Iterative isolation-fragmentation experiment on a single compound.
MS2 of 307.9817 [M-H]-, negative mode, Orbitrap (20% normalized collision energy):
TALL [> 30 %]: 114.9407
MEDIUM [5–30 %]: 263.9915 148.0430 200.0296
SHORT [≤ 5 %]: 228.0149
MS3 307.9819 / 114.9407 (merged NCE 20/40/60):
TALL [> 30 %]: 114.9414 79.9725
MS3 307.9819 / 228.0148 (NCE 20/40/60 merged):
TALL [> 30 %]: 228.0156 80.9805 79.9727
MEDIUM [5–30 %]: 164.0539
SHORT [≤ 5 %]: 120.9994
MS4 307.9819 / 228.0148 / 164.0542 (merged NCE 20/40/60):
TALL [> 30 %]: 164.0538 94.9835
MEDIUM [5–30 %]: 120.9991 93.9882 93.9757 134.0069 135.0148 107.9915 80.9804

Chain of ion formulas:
C10H11ClNO4S2-, minus C6H11NO4S gives C4ClS-
C10H11ClNO4S2-, minus CHClO2 gives C9H10NO2S2-
formula	C10H12ClNO4S2
smiles	O=C(O)c1cc(S(=O)(=O)N2CCCCC2)sc1Cl
